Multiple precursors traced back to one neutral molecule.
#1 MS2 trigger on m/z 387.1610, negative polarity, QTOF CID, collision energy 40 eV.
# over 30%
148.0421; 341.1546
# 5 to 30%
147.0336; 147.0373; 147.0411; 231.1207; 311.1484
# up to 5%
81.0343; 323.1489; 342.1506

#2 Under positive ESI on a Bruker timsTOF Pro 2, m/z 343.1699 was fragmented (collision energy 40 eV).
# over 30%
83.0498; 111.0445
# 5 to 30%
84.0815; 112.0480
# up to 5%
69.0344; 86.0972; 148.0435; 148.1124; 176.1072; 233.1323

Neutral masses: 342.1628 from 387.1610 as [M+HCOO]-; 342.1626 from 343.1699 as [M+H]+.
Q: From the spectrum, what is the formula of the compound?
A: C16H26N2O4S
Q: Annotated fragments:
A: from the [M+HCOO]- precursor, 341.1546 C16H25N2O4S-; 148.0421 C5H10NO2S-; 147.0373 C5H9NO2S-; 81.0343 C5H5O-
Q: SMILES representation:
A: O=S(=O)(NC1CCCC1)C1CCCN(Cc2ccc(CO)o2)C1
